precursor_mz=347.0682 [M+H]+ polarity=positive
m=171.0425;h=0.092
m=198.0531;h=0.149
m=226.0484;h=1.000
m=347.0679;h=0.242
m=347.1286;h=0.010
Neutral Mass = 346.0599
Candidate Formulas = C13H16Cl2N4O3 (+2.8 ppm), C14H13F3N2O3S (+3.0 ppm), C19H13F3OS (-8.7 ppm); 124 CHNOPSFCl formulas within 10 ppm
Formula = C14H13F3N2O3S
Fragments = 226.0484 C11H7F3NO+; 198.0531 C10H7F3N+
Groups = sulfonamide; benzene ring; trifluoromethyl
Smiles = O=S1(=O)CCCN1Cc1coc(-c2ccc(C(F)(F)F)cc2)n1
Instrument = Bruker timsTOF Pro 2
Collision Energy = 20 eV
Ccs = 172.2
